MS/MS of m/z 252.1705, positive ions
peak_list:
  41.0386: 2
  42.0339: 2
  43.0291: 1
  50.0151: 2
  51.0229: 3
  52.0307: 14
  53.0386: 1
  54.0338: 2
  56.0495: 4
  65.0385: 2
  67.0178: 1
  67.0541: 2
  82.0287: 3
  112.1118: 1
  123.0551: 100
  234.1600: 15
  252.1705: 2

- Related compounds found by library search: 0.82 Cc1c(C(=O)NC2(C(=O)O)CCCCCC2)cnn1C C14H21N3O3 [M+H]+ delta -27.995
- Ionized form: [M+H]+
- Give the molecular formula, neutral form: C13H21N3O2
- Give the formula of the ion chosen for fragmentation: C13H22N3O2+
- Give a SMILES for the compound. Cc1c(C(=O)N2CCCC(C)(O)CC2)cnn1C
- Instrument: Orbitrap ID-X, MSn scans merged into one pseudo-MS2
- Collision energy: merged NCE 15/20/30/40/60
